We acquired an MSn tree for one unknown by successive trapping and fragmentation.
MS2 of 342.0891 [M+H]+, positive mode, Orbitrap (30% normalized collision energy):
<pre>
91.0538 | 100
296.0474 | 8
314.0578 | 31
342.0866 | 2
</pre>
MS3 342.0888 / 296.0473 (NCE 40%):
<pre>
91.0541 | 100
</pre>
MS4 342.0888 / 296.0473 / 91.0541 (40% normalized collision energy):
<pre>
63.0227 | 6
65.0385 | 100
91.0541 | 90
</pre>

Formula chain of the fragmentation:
C19H17ClNO3+, minus C2H6O gives C17H11ClNO2+, minus C10H4ClNO2 gives C7H7+
What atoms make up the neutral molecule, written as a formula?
C19H16ClNO3
Translate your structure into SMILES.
CCOC(=O)c1cnc2cc(Cl)ccc2c1OCc1ccccc1
What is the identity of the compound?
ethyl 4-(benzyloxy)-7-chloro-3-quinolinecarboxylate
